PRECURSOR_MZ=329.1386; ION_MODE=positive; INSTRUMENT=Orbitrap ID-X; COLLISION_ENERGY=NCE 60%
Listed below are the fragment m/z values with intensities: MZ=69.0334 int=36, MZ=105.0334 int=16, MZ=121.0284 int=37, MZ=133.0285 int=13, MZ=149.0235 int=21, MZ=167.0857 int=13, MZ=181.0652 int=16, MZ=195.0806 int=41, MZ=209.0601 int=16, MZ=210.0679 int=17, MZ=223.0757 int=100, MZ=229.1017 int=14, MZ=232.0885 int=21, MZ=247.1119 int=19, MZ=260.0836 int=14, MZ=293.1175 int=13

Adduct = [M+H]+
Neutral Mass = 328.1311
Precursor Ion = C19H21O5+
Fragments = 223.0757 C15H11O2+, 195.0806 C14H11O+, 149.0235 C8H5O3+, 121.0284 C7H5O2+, 69.0334 C4H5O+
Diagnostic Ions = 105.0334 = benzoyl
Formula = C19H20O5
Rdbe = 10
Class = Benzenoids / Tetralins
Groups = ketone; phenol; alcohol; benzene ring
Smiles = CC1CC(=O)C2=C(CCC3(O)C2C(=O)c2cccc(O)c2C3O)C1
Name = Panglimycin C
